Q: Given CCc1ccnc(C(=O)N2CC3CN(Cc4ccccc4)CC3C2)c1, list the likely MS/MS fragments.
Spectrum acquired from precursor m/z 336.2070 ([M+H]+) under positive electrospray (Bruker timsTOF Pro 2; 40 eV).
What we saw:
high, >30%: 91.0553 [C7H7+]
mid, 5-30%: 106.0661 [C7H8N+], 163.0874 [C9H11N2O+], 134.0609 [C8H8NO+]
low, <5%: 136.0766 [C8H10NO+], 201.1028 [C12H13N2O+], 244.1453 [C14H18N3O+], 336.2082 [C21H26N3O+]
Collision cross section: 188.0
